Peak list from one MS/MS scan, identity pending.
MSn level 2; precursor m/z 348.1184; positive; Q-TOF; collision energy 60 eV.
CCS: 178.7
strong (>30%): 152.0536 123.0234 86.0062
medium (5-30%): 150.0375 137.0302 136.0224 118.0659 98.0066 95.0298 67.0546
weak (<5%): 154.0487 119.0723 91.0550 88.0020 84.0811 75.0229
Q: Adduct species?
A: [M+H]+
Q: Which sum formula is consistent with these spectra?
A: C17H18FN3O2S
Q: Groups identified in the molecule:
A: amide, benzene ring, thiazole, aryl fluoride
Q: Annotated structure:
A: O=C(CNC(=O)c1cccc(F)c1)NC1(c2nccs2)CCCC1
